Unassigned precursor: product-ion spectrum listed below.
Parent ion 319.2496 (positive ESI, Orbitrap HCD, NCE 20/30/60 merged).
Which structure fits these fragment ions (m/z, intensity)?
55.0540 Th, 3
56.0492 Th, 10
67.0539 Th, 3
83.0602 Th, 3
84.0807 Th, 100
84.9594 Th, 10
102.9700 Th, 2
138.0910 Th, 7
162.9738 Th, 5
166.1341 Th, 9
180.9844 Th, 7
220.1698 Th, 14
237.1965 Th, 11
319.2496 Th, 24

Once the [M+H]+ adduct is accounted for, M = 319.2496 - 1.0073 = 318.2423 Da.
Exam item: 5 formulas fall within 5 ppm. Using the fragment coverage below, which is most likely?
C18H30N4O +1.1 ppm, 87%
C15H31FN4O2 -2.5 ppm, 65%
C16H35N2O2P -4.1 ppm, 65%
C17H35ClN2O -4.6 ppm, 62%
Going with C18H30N4O here - most fragments fit it, +1.1 ppm off, RDBE 6.
Interpretation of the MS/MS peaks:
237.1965 C14H25N2O+, loss of C4H6N2
220.1698 C14H22NO+, loss of C4H9N3
166.1341 C9H16N3+, loss of C9H15NO
138.0910 C8H12NO+, loss of C10H19N3
84.0807 C5H10N+, loss of C13H21N3O
56.0492 C3H6N+, loss of C15H25N3O
Answer: C18H30N4O, Cc1nccn1CC1CCCN1C(=O)CC1(CN)CCCCC1
